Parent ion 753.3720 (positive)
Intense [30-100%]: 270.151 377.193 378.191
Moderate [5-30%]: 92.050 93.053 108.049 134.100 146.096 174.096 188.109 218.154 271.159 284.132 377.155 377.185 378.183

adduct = [2M+H]+
formula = C20H28N2O3S
fragments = 284.132 C14H22NO3S+; 188.109 C12H14NO+; 92.050 C6H6N+
smiles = C=C(C)CCC(=O)N1CCOC2(CCS(=O)(=Nc3ccccc3)CC2)C1
instrument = Bruker timsTOF Pro 2
collision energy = 60 eV
ccs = 271.0
